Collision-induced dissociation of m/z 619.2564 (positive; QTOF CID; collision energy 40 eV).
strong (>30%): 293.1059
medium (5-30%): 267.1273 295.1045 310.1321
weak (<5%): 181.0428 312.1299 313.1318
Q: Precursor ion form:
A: [2M+H]+
Q: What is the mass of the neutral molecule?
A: 309.1244
Q: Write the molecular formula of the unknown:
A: C15H20ClN3O2
Q: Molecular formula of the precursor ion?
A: C30H41Cl2N6O4+
Q: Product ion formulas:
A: 310.1321 C15H21ClN3O2+; 293.1059 C15H18ClN2O2+
Q: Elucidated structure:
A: CC(C)c1ccc(C(=O)NC2CCN(C(N)=O)C2)cc1Cl
